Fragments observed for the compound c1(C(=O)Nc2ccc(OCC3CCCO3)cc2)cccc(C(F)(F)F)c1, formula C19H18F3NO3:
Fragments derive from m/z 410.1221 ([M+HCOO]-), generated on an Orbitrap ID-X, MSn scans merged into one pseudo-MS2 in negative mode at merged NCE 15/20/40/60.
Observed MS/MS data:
mz <- c(78.0349, 106.0299, 134.0247, 279.0512, 364.1163)
intensity <- c(96, 124, 1000, 876, 563)
ann <- c("C5H4N-", "C6H4NO-", "C7H4NO2-", "C14H8F3NO2-", "C19H17F3NO3-")
